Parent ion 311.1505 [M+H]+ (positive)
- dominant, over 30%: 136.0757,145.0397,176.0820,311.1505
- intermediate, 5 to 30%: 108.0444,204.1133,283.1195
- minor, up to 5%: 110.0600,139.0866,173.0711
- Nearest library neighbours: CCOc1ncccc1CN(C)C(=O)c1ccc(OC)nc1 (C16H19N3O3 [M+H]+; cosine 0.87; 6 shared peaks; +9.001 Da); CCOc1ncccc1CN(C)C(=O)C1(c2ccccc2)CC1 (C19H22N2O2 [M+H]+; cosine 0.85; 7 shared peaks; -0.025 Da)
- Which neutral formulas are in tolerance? C17H18N4O2 (+0.8 ppm), C9H19F5N4O2 (+1.3 ppm), C9H22N6O4S (+2.9 ppm); 16 CHNOPSFCl formulas within 5 ppm
- Composition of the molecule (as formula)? C17H18N4O2
- Ring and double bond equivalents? 11
- Compound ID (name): N-[(2-ETHOXYPYRIDIN-3-YL)METHYL]-N-METHYL-1H-1,3-BENZODIAZOLE-5-CARBOXAMIDE
- Elucidated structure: CCOc1ncccc1CN(C)C(=O)c1ccc2nc[nH]c2c1
- Instrument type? Orbitrap ID-X
- Which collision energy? NCE 20
